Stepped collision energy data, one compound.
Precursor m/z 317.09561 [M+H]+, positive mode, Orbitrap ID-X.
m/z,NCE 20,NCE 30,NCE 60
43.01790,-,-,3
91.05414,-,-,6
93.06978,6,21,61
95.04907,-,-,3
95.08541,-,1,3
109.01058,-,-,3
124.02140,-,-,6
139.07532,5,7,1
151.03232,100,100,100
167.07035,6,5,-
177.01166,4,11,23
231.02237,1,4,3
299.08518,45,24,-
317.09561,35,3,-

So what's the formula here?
C16H16N2O3S
Report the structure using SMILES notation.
CC1=CCC(C(=O)O)C(C(=O)Nc2nc3ccccc3s2)C1
